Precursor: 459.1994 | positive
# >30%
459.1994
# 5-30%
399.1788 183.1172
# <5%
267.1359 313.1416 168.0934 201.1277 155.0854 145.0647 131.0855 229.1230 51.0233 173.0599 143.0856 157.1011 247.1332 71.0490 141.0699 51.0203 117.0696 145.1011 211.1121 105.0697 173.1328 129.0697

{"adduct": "[M+Na]+", "neutral_mass": "436.2097", "formula": "C23H32O8", "class": "Prenol lipids / Terpene lactones", "groups": "ester; lactone", "smiles": "C=C1C(=O)OC2CC(COC(=O)C(C)C)=C(C(C)CCCOC(C)=O)C(OC(C)=O)C12", "instrument": "Orbitrap ID-X", "collision_energy": "stepped or merged NCE 20/45/60"}
